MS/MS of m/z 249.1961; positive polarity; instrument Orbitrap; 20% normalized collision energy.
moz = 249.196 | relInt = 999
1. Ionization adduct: [M+H]+
2. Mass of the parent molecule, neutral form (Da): 248.1889
3. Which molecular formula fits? C15H24N2O
